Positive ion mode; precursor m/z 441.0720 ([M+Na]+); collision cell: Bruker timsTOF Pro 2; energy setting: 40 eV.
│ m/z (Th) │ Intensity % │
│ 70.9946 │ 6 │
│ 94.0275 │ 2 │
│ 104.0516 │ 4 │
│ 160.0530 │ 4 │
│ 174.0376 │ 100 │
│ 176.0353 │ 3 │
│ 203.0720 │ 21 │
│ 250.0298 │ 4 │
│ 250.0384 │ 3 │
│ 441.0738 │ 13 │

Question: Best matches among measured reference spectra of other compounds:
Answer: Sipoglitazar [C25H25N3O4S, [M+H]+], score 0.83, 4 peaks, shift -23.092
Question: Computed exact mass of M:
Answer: 418.0821
Question: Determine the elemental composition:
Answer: C20H19FN2O3S2
Question: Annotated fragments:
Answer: 174.0376 C10H8NS+, 160.0530 C8H8FNNa+
Question: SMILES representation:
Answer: CN(Cc1ccccc1F)C(=O)CS(=O)(=O)Cc1csc(-c2ccccc2)n1
